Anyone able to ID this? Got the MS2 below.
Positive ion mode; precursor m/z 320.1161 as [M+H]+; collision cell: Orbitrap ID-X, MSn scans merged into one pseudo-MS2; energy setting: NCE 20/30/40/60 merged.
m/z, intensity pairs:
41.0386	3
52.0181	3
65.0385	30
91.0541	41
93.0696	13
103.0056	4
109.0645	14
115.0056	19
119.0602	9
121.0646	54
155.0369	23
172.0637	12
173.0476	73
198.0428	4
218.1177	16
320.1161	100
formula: C16H18ClN3O2
smiles: COc1ccccc1CC(=O)N1CC(Cn2cc(Cl)cn2)C1
